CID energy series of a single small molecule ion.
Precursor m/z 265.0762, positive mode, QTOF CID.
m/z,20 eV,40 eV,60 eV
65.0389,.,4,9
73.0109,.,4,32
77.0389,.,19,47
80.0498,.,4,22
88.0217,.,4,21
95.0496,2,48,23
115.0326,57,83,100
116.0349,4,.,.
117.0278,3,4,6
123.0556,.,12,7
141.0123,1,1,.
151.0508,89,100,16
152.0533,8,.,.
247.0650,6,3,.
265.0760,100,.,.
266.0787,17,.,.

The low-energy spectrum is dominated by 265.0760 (C11H13N4O2S+), the high-energy spectrum by 115.0326 (C4H7N2S+).
Question: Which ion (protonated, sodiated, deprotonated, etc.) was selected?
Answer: [M+H]+
Question: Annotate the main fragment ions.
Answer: 151.0508 C7H7N2O2+; 123.0556 C6H7N2O+; 115.0326 C4H7N2S+
Question: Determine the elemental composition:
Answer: C11H12N4O2S
Question: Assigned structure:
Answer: Cc1csc(NC(=O)c2c(C)c(C)n[nH]c2=O)n1
Question: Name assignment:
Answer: 5,6-dimethyl-N-(4-methyl-1,3-thiazol-2-yl)-3-oxo-2,3-dihydropyridazine-4-carboxamide
